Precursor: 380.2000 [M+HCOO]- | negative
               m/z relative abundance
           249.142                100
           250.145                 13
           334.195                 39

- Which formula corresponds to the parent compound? C18H26FN3O2
- Main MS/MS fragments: 334.195 C18H25FN3O2-; 249.142 C14H18FN2O-
- Annotated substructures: amide, urea, benzene ring, pyrrolidine, aryl fluoride
- Inferred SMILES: CC(C)NC(=O)N1CCCC1C(=O)NCCCc1cccc(F)c1
- MS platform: Bruker timsTOF Pro 2
- Collision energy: 20 eV
- CCS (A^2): 192.5
